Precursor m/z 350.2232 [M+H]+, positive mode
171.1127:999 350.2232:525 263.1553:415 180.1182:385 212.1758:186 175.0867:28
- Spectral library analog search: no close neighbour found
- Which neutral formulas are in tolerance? C14H29ClFN7 (+0.6 ppm), C19H28FN3O2 (-1.8 ppm), C12H25F2N9O (+2.6 ppm), C21H32ClNO (-3.8 ppm); 10 CHNOPSFCl formulas within 5 ppm
- Which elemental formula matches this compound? C19H28FN3O2
- Parent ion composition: C19H29FN3O2+
- Which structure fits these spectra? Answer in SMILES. CC(CN1CCOCC1)NC(=O)N1CCCC1Cc1ccc(F)cc1
- Instrument: Orbitrap ID-X
- Which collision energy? NCE 20%
